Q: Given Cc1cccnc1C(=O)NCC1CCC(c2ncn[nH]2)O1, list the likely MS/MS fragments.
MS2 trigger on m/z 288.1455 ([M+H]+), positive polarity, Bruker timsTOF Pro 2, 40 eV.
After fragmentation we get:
major: 92.0506 [C6H6N+]	134.0720 [C7H8N3+]. moderate: 96.0566 [C4H6N3+]	98.0359 [C3H4N3O+]	108.0568 [C5H6N3+]	110.0684	120.0455 [C7H6NO+]	124.0877 [C6H10N3+]	152.0828 [C7H10N3O+]. minor: 80.0505 [C5H6N+]	83.0501 [C5H7O+]	107.0615 [C6H7N2+]	122.0719 [C6H8N3+]	149.0714 [C8H9N2O+].
